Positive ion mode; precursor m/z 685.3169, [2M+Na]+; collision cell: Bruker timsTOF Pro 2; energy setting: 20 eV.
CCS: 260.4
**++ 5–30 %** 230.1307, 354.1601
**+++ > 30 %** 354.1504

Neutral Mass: 331.1644
Formula: C16H21N5O3
